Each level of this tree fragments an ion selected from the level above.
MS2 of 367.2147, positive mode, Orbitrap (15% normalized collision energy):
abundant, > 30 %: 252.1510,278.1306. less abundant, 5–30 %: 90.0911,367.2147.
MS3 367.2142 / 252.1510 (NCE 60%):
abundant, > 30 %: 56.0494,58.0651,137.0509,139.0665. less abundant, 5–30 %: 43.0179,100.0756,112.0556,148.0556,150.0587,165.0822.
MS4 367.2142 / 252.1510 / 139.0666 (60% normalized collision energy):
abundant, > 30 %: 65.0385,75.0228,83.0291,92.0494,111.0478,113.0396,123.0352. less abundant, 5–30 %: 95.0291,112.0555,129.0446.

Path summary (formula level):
C18H28FN4O3+, minus C5H9NO2 gives C13H19FN3O+, minus C6H11NO gives C7H8FN2+
Which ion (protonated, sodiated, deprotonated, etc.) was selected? [M+H]+. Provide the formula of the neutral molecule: C18H27FN4O3. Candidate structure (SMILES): CC(=O)N1CCCN(c2ccc(F)cc2NC(=O)NC(C)(C)CO)CC1.
